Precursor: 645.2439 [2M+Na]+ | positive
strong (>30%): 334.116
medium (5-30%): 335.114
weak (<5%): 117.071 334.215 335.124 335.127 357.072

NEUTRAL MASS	311.1270
FORMULA	C17H17N3O3
FRAGMENTS	334.116 C17H17N3NaO3+
SMILES	O=C(O)c1ccn(-c2cccc(CNC(=O)C3CC34CC4)c2)n1
INSTRUMENT	Bruker timsTOF Pro 2
COLLISION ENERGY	40 eV
